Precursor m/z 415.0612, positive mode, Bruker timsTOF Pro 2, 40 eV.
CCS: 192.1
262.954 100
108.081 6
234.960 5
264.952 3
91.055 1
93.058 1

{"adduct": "[M+H]+", "neutral_mass": "414.0529", "formula": "C17H14ClF3N4OS", "precursor_ion": "C17H15ClF3N4OS+", "smiles": "O=C(c1sc2cc(C(F)(F)F)ccc2c1Cl)N1CCCC(c2c[nH]nn2)C1"}
